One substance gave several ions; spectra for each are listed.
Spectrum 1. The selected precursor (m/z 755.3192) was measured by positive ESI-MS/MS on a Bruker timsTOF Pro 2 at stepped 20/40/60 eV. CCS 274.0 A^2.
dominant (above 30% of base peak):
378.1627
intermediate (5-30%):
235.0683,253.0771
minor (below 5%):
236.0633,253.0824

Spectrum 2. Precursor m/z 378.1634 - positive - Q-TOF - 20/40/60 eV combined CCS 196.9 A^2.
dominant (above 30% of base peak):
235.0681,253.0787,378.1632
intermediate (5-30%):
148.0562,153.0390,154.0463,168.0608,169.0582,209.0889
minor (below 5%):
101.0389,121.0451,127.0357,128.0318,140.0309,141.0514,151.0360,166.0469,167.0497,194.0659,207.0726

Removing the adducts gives 377.1560 from 755.3192 as [2M+H]+, 377.1561 from 378.1634 as [M+H]+.
Formula: C19H21F2N3O3
Fragments: from the [M+H]+ precursor, 253.0787 C12H11F2N2O2+, 235.0681 C12H9F2N2O+, 209.0889 C11H11F2N2+
Smiles: Cc1nn(-c2ccc(F)cc2F)c(C)c1C(=O)OCC(=O)NC1CCCC1
